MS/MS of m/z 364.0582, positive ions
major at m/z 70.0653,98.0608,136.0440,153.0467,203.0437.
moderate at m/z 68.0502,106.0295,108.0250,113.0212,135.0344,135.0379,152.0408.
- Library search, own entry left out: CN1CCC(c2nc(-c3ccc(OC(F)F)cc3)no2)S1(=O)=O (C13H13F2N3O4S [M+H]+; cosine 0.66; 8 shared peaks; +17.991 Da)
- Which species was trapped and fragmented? [M+H]+
- Empirical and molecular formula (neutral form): C13H12F3N3O4S
- Precursor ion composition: C13H13F3N3O4S+
- Fragment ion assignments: 203.0437 C8H6F3N2O+; 136.0440 C4H10NO2S+; 135.0344 C7H4FN2+; 70.0653 C4H8N+; 68.0502 C4H6N+
- Groups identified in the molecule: sulfonamide, benzene ring, aryl fluoride
- Name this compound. 5-{3-[5-(difluoromethoxy)-2-fluorophenyl]-1,2,4-oxadiazol-5-yl}-2-methyl-1lambda6,2-thiazolidine-1,1-dione
- Enter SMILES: n1c(-c2cc(OC(F)F)ccc2F)noc1C1CCN(C)S1(=O)=O
- MS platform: Bruker timsTOF Pro 2
- Collision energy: 60 eV
- CCS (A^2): 174.5
